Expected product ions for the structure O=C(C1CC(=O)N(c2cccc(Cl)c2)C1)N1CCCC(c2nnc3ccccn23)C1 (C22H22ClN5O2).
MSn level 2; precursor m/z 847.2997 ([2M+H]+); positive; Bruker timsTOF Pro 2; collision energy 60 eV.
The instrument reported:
- 203.129|3 C11H15N4+
- 257.129|7 C15H17N2O2+
- 257.139|5 C14H17N4O+
- 285.135|71 C15H17N4O2+
- 286.132|7
- 424.154|100 C22H23ClN5O2+
